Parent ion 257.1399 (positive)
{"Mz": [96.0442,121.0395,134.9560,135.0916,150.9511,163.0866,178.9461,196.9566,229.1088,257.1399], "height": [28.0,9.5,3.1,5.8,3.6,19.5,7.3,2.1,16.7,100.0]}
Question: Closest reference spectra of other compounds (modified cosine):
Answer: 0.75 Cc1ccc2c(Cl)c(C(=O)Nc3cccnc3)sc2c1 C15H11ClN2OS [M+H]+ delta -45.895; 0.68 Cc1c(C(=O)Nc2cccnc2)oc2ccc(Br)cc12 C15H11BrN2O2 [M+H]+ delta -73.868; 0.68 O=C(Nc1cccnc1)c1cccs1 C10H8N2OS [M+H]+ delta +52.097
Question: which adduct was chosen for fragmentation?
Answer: [M+H]+
Question: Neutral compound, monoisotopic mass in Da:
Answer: 256.1324
Question: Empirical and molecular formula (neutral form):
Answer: C14H16N4O
Question: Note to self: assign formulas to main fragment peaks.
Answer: 229.1088 C12H13N4O+; 163.0866 C9H11N2O+; 135.0916 C8H11N2+; 121.0395 C6H5N2O+
Question: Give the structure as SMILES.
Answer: Cn1ncc(C2CCC2)c1C(=O)Nc1ccncc1
Question: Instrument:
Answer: Orbitrap ID-X
Question: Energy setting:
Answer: 20% (normalized)
